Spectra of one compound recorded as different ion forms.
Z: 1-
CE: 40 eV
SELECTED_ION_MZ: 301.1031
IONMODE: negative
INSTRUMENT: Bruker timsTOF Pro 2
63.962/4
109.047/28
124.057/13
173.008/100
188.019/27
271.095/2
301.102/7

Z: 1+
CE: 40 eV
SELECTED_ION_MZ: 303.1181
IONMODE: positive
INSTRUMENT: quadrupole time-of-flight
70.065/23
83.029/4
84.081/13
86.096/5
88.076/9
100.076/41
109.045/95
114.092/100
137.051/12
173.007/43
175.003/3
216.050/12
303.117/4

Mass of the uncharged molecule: 302.1104 from 301.1031 as [M-H]-, 302.1108 from 303.1181 as [M+H]+.
- What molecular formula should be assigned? C13H19FN2O3S
- Determine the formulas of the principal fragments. from the [M-H]- precursor, 188.019 C7H7FNO2S-, 173.008 C7H6FO2S-, 109.047 C7H6F-, 63.962 O2S-
- What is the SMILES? Cc1cc(S(=O)(=O)NCCN2CCOCC2)ccc1F
- Known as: 4-fluoro-3-methyl-N-[2-(morpholin-4-yl)ethyl]benzene-1-sulfonamide
